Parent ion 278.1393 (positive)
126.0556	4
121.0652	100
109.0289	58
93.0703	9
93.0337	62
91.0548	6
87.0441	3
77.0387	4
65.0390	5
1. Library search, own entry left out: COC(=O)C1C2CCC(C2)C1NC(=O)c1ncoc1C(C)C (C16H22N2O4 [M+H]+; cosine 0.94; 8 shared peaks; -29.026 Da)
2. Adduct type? [M+H]+
3. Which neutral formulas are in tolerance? C8H16F5N5 (-2.0 ppm), C15H19NO4 (+2.2 ppm), C13H16FN5O (-6.7 ppm); 16 CHNOPSFCl formulas within 10 ppm
4. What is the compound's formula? C15H19NO4
5. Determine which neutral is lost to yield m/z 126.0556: C9H12O2
6. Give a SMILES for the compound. COC(=O)C1C2CCC(C2)C1NC(=O)c1ccc(C)o1
7. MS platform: Bruker timsTOF Pro 2
8. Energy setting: 40 eV
9. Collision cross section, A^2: 162.8
